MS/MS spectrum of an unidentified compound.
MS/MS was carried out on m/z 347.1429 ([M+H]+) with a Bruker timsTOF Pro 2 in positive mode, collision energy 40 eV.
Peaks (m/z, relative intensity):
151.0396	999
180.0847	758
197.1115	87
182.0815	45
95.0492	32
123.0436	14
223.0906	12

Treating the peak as [M+H]+ leaves a neutral of 347.1429 - 1.0073 = 346.1356 Da.
Accurate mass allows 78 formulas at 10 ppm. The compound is C18H22N2O3S (+1.5 ppm, 9 rings plus double bonds).
Can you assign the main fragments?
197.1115 C10H17N2S+, loss of C8H6O3
182.0815 C9H12NO3+, loss of C9H11NS
180.0847 C10H14NS+, loss of C8H9NO3
151.0396 C8H7O3+, loss of C10H16N2S
95.0492 C6H7O+, loss of C12H16N2O2S
Spectrum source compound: COc1ccc(C(=O)NCCCc2nc3c(s2)CCCC3)c(O)c1, C18H22N2O3S.
